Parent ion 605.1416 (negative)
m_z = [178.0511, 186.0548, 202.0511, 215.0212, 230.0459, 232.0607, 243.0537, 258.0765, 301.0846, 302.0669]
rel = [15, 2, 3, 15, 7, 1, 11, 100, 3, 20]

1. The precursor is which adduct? [2M-H]-
2. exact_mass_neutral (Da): 303.0743
3. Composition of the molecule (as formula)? C15H13NO6
4. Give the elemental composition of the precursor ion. C30H25N2O12-
5. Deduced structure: O=C(NCc1ccc(C(=O)O)o1)c1ccc2c(c1)OCCO2
6. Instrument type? Bruker timsTOF Pro 2
7. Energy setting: 40 eV
8. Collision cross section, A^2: 248.0
